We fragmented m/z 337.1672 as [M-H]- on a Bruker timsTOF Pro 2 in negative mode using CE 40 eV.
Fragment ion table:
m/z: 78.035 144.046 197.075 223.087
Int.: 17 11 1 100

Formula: C19H22N4O2
Smiles: CC(NC(=O)N1CCCC1)c1ccc(NC(=O)c2ccncc2)cc1
